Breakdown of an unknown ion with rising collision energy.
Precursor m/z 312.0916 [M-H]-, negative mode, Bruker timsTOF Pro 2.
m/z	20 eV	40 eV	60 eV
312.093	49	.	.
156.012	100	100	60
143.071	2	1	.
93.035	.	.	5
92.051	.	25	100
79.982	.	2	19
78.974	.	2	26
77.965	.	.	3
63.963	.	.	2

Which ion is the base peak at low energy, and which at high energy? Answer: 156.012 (C6H6NO2S-) and 92.051 (C6H6N-), respectively.
{"fragments": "156.012 C6H6NO2S-; 92.051 C6H6N-; 79.982 H2NO2S-; 78.974 HNO2S-", "formula": "C14H19NO5S", "smiles": "O=C(O)C(CNS(=O)(=O)c1ccccc1)C1CCOCC1", "name": "3-benzenesulfonamido-2-(oxan-4-yl)propanoic acid"}
